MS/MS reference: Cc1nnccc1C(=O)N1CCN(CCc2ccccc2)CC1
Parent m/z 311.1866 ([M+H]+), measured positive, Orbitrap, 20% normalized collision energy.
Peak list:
105.0698 35 <C8H9+>
190.0974 4 <C10H12N3O+>
207.1240 3 <C10H15N4O+>
219.1241 4 <C11H15N4O+>
268.1443 8 <C16H18N3O+>
311.1866 100 <C18H23N4O+>
